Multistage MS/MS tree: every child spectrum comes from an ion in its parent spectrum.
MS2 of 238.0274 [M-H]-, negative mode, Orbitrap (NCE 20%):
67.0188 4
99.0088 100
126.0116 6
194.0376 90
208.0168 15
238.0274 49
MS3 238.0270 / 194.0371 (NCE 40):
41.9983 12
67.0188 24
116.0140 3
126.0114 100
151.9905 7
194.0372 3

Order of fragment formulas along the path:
C11H9ClNO3-, minus CO2 gives C10H9ClNO-
Question: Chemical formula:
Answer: C11H10ClNO3
Question: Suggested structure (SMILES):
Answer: O=C(O)C1CC(=O)N(c2ccc(Cl)cc2)C1
